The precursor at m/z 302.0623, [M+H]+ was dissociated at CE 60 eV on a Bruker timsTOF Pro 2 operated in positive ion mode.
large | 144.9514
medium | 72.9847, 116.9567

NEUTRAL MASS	301.0539
FORMULA	C13H16ClNO3S
PRECURSOR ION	C13H17ClNO3S+
RDBE	6
GROUPS	carboxylic acid, amide, piperidine, thiophene, aryl chloride
SMILES	O=C(O)CCC1CCCN(C(=O)c2ccc(Cl)s2)C1
